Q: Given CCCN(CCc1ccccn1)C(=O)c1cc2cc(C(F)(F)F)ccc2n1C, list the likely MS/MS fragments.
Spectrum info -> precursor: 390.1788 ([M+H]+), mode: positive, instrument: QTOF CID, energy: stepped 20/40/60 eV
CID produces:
# low abundance, ≤ 5 %
212.0686
# less abundant, 5–30 %
78.0340 / 191.1187 / 198.0533
# abundant, > 30 %
106.0656 / 157.0269 / 226.0484 / 390.1794
CCS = 196.4
